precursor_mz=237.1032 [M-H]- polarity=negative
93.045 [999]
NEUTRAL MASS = 238.1106
FORMULA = C15H14N2O
FRAGMENTS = 93.045 C5H5N2-
SMILES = O=C(Nc1ccncc1)C1CC1c1ccccc1
INSTRUMENT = Bruker timsTOF Pro 2
COLLISION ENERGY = 60 eV
CCS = 179.5
